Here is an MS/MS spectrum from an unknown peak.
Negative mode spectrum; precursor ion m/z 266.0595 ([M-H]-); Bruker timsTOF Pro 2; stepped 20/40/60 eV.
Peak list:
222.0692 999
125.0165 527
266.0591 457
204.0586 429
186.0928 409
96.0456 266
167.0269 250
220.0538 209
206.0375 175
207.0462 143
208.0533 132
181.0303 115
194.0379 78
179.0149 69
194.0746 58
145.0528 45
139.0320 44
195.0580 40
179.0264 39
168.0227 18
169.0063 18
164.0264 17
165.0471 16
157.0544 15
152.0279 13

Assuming [M-H]-, what neutral mass results? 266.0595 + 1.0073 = 267.0668 Da.
Considering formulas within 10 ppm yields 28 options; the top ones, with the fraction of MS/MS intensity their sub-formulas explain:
C8H11F2N3O5 +0.4 ppm, 87%
C9H15FNO5P -1.5 ppm, 83%
C13H14ClNO3 +2.1 ppm, 95%
C12H14NO4P +2.7 ppm, 95%
C11H10FN3O4 +4.7 ppm, 77%
C12H14NO4P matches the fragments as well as C13H14ClNO3; still, the formula is C13H14ClNO3 (+2.1 ppm, RDBE 7).
Sub-formulas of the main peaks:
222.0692 C12H13ClNO-, loss of carbon dioxide (CO2)
204.0586 C12H11ClN-, loss of CH2O3
186.0928 C12H12NO-, loss of CHClO2
125.0165 C7H6Cl-, loss of C6H7NO3
96.0456 C5H6NO-, loss of C8H7ClO2
Conclusion: 2-[1-(4-chloro-3-methylphenyl)-N-(prop-2-en-1-yl)formamido]acetic acid, C13H14ClNO3, C=CCN(CC(=O)O)C(=O)c1ccc(Cl)c(C)c1.
